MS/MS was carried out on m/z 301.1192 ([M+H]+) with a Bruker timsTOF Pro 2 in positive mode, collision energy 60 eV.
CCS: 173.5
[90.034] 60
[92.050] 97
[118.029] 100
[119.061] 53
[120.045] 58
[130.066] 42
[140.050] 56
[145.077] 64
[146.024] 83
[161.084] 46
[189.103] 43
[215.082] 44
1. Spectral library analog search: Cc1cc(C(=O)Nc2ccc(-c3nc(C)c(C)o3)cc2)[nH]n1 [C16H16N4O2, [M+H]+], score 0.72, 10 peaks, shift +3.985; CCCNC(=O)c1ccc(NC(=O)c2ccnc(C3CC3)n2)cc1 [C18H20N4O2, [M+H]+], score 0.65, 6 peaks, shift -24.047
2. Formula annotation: C16H16N2O4
3. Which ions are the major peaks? 146.024 C8H4NO2+, 118.029 C7H4NO+, 92.050 C6H6N+
4. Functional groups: carboxylic acid; amide; benzene ring
5. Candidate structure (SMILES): Cc1nc(-c2cccc(NC(=O)C3(C(=O)O)CC3)c2)oc1C
